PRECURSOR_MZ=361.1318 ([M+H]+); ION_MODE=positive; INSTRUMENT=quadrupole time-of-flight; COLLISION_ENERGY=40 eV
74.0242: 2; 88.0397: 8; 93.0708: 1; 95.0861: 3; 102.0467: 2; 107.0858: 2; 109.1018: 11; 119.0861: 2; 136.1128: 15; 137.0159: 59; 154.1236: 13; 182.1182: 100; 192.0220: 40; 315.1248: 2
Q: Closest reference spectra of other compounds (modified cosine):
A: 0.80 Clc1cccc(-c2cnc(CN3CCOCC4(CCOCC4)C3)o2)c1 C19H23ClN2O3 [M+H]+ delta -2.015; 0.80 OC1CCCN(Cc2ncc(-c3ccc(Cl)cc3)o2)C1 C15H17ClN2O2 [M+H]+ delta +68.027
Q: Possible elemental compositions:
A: C20H16F4N2 (-1.2 ppm), C19H21ClN2O3 (+1.3 ppm), C9H18F6N4O4 (+3.6 ppm), C10H20N10OS2 (-4.9 ppm); 99 CHNOPSFCl formulas within 10 ppm
Q: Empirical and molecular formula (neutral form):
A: C19H21ClN2O3
Q: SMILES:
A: C1CCC2CC(C(=O)O)N(Cc3ncc(-c4cccc(Cl)c4)o3)C2C1
Q: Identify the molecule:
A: 1-{[5-(3-chlorophenyl)-1,3-oxazol-2-yl]methyl}-octahydro-1H-indole-2-carboxylic acid
